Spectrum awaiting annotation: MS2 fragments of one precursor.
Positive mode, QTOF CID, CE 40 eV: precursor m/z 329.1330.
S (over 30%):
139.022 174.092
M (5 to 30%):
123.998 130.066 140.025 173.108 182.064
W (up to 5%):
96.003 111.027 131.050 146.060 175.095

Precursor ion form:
[M+H]+
Which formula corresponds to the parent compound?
C18H20N2O2S
Which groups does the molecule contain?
amide, lactam, benzene ring, thiophene
Translate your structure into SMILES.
CCc1ccc(C(=O)NCCN2CCc3ccccc3C2=O)s1
